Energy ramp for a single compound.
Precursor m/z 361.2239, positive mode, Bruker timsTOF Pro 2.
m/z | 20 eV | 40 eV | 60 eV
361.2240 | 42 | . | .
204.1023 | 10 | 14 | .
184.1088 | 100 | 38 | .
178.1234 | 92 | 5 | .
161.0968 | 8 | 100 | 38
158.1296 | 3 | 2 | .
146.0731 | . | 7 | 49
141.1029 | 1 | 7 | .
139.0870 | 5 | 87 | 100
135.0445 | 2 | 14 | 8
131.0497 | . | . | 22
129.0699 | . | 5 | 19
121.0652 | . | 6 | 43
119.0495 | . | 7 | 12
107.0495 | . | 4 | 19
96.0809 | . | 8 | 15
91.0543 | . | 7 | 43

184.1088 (C8H14N3O2+) is most intense at low collision energy but is overtaken by 139.0870 (C7H11N2O+) at high collision energy.
- Adduct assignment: [M+H]+
- Determine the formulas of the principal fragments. 204.1023 C12H14NO2+, 184.1088 C8H14N3O2+, 178.1234 C11H16NO+, 161.0968 C11H13O+, 146.0731 C8H8N3+, 139.0870 C7H11N2O+, 131.0497 C9H7O+, 129.0699 C10H9+
- Molecular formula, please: C19H28N4O3
- Which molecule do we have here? N-[1-(carbamoylmethyl)piperidin-4-yl]-2-(4-methoxyphenyl)pyrrolidine-1-carboxamide
- Enter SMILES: COc1ccc(C2CCCN2C(=O)NC2CCN(CC(N)=O)CC2)cc1
